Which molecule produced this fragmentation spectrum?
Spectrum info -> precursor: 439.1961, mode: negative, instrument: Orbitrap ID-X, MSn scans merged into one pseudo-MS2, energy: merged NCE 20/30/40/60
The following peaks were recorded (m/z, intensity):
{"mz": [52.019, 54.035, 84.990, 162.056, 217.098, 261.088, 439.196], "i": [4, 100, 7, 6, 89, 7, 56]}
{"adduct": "[M-H]-", "formula": "C21H27F3N4O3", "smiles": "c1(OC)ccc(OC)cc1-c1cc(C(=O)NCC2CCN(CC(F)(F)F)CC2)n(C)n1"}
